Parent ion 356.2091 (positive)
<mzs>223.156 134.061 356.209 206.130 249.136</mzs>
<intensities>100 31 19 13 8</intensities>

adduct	[M+H]+
formula	C19H25N5O2
smiles	COC1CC(CNC(=O)Cc2ccncc2C)N(c2cc(C)ncn2)C1
name	N-{[(2S,4S)-4-methoxy-1-(6-methylpyrimidin-4-yl)pyrrolidin-2-yl]methyl}-2-(3-methylpyridin-4-yl)acetamide
instrument	Bruker timsTOF Pro 2
collision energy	20 eV
ccs	188.0
